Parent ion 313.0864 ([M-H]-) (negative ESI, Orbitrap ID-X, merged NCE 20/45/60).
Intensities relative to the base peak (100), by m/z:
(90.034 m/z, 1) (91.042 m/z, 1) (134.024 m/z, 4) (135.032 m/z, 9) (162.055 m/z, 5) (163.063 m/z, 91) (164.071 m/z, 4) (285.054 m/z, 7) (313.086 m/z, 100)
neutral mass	314.0936
precursor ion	C13H17N2O5S-
fragments	285.054 C11H13N2O5S-; 164.071 C9H10NO2-; 163.063 C9H9NO2-; 162.055 C9H8NO2-; 135.032 C7H5NO2-; 134.024 C7H4NO2-
neutral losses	C2H4 (ethylene) to 285.054
formula	C13H18N2O5S
rdbe	6
groups	ester; aniline nitrogen; sulfonamide; benzene ring; morpholine
smiles	c1(C(=O)OCC)ccc(NS(=O)(=O)N2CCOCC2)cc1
